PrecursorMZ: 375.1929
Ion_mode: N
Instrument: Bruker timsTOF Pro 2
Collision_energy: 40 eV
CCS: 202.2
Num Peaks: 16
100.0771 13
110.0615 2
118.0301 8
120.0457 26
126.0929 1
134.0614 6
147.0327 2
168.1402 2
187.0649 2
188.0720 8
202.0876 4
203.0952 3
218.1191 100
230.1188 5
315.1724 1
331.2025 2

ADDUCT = [M-H]-
CANDIDATE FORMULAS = C20H28N2O5 (+0.9 ppm), C10H29FN8O4S (-3.9 ppm), C23H30ClFO (+8.7 ppm); 61 CHNOPSFCl formulas within 10 ppm
FORMULA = C20H28N2O5
FRAGMENTS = 218.1191 C13H16NO2-, 120.0457 C7H6NO-, 100.0771 C5H10NO-
GROUPS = carboxylic acid; amide; methoxy; benzene ring; piperidine
SMILES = COc1ccc(C(NC(=O)C2CCCN(C(=O)C(C)(C)C)C2)C(=O)O)cc1
